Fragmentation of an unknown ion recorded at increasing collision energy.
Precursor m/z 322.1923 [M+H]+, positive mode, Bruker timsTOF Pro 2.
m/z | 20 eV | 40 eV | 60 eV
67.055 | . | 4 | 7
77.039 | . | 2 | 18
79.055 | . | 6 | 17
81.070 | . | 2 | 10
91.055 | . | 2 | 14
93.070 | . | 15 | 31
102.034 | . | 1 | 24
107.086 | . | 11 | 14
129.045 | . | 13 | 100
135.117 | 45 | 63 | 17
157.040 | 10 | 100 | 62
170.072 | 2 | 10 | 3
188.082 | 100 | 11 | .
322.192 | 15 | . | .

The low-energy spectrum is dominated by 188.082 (C10H10N3O+), the high-energy spectrum by 129.045 (C8H5N2+).
fragments	188.082 C10H10N3O+, 157.040 C9H5N2O+, 135.117 C10H15+, 129.045 C8H5N2+, 107.086 C8H11+, 93.070 C7H9+, 79.055 C6H7+, 77.039 C6H5+
formula	C20H23N3O
smiles	CN(C(=O)c1cccc2nccnc12)C1C2CC3CC(C2)CC1C3
